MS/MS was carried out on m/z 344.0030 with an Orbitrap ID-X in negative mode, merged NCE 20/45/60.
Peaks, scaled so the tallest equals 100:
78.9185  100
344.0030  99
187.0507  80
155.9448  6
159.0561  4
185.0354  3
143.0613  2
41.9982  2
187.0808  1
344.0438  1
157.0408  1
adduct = [M-H]-
formula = C15H12BrN3O2
smiles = O=C1CCc2cc(NC(=O)c3cncc(Br)c3)ccc2N1
name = 5-BROMO-N-(2-OXO-1,2,3,4-TETRAHYDROQUINOLIN-6-YL)PYRIDINE-3-CARBOXAMIDE
